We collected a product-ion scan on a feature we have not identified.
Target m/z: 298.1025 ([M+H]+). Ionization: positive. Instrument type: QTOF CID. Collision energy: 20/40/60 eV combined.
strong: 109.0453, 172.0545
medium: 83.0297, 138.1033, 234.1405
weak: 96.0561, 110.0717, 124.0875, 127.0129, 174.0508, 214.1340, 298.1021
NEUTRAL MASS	297.0947
FRAGMENTS	109.0453 C7H6F+
DIAGNOSTIC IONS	109.0453 = fluorobenzyl
FORMULA	C13H16FN3O2S
GROUPS	aniline nitrogen; sulfonamide; benzene ring; pyrazole; aryl fluoride
SMILES	CCc1[nH]nc(NS(=O)(=O)Cc2ccc(F)cc2)c1C
